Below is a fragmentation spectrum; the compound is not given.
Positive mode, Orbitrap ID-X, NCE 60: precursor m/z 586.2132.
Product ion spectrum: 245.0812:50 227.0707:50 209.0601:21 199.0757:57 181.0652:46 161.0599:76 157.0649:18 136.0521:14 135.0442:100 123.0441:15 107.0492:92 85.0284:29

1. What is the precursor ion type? [M+NH4]+
2. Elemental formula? C26H32O14
3. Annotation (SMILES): OCC1OC(Oc2cc(O)cc(C=Cc3ccc(OC4OC(CO)C(O)C(O)C4O)cc3O)c2)C(O)C(O)C1O
4. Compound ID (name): Mulberroside A
